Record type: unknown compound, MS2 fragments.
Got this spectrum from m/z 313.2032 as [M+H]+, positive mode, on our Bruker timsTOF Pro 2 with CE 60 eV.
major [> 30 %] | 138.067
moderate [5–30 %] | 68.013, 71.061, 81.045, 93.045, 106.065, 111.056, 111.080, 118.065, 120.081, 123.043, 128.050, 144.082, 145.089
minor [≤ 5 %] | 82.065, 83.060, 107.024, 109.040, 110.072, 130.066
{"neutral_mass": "312.1950", "precursor_ion": "C18H25N4O+", "fragments": "138.067 C6H8N3O+, 123.043 C5H5N3O+, 120.081 C8H10N+, 118.065 C8H8N+, 81.045 C4H5N2+", "formula": "C18H24N4O", "smiles": "CC(C)(C)C1CN(C(=O)c2c(C)nn(C)c2N)c2ccccc21", "name": "4-(3-tert-butyl-2,3-dihydro-1H-indole-1-carbonyl)-1,3-dimethyl-1H-pyrazol-5-amine"}
